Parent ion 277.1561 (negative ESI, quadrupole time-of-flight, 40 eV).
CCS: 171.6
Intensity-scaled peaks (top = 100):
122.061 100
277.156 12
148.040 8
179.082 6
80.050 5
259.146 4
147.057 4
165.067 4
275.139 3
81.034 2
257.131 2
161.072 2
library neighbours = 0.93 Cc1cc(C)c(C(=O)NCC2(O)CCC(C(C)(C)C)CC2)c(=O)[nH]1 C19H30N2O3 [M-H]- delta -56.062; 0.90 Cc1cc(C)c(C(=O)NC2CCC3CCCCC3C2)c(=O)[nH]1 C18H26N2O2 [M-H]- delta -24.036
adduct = [M-H]-
neutral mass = 278.1630
formula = C15H22N2O3
precursor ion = C15H21N2O3-
neutral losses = H2O (water) to 259.146
smiles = Cc1cc(C)c(C(=O)NCC(O)C2CCCC2)c(=O)[nH]1
